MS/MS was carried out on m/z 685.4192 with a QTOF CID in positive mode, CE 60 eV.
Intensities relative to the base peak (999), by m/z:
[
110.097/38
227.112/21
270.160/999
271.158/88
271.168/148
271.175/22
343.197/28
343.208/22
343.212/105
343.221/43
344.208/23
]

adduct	[2M+H]+
formula	C19H26N4O2
precursor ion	C38H53N8O4+
smiles	CN(C)C(=O)CN1CCC(CNC(=O)c2cccc(CC#N)c2)CC1
